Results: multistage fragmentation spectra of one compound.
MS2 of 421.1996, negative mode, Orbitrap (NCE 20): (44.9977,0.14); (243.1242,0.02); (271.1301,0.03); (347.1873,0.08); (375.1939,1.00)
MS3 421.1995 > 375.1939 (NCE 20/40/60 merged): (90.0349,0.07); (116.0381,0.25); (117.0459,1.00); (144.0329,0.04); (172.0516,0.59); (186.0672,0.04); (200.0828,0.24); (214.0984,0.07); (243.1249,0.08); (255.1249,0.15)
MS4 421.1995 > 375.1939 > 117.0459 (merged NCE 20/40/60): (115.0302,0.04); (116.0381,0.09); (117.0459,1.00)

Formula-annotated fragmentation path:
C22H25N6O3- -(CH2O2)-> C21H23N6O-
Adduct	[M+HCOO]-
Formula	C21H24N6O
Smiles	O=C(NCC1CCN(CCc2ccccc2)C1)c1ccc(-n2cnnn2)cc1
